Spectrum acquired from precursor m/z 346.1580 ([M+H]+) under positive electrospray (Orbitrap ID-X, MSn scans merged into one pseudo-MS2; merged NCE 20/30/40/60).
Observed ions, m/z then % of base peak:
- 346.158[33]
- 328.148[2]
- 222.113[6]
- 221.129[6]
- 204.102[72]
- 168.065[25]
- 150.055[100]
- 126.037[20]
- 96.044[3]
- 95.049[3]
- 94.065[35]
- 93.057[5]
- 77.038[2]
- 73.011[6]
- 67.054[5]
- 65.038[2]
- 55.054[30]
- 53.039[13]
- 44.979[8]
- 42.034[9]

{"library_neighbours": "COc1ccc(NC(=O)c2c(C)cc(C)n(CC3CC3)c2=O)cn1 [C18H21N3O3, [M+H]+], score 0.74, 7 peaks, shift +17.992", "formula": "C18H23N3O2S", "smiles": "Cc1nc(CCNC(=O)c2c(C)cc(C)n(CC3CC3)c2=O)cs1"}
